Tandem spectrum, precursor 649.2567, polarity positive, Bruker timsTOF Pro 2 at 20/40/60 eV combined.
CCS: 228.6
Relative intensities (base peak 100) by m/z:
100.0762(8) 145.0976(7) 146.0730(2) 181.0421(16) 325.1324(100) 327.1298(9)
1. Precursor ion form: [2M+H]+
2. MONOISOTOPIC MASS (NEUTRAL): 324.1241
3. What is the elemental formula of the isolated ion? C32H43Cl2N4O6+
4. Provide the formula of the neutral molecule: C16H21ClN2O3
5. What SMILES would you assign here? COC1CNC(C(=O)NC2CCCOc3c(Cl)cccc32)C1
